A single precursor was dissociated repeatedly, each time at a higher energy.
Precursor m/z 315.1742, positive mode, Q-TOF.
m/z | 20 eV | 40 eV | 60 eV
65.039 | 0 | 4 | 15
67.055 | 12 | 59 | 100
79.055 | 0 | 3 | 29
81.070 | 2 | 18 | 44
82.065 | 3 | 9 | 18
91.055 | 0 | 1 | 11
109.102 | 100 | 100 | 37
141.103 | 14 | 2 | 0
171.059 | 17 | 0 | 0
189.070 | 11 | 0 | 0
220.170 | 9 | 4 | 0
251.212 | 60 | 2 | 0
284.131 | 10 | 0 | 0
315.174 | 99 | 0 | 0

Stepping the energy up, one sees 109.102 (C8H13+) lose its lead to 67.055 (C5H7+).
Which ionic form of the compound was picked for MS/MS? [M+H]+
Exercise: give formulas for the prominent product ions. 171.059 C7H11N2OS+; 141.103 C7H13N2O+; 109.102 C8H13+; 82.065 C5H8N+; 81.070 C6H9+; 79.055 C6H7+; 67.055 C5H7+; 65.039 C5H5+
From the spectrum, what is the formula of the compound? C15H26N2O3S
Which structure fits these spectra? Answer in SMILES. CNC(=O)C1CCN(S(=O)(=O)CC23CCC(CC2)C3)CC1
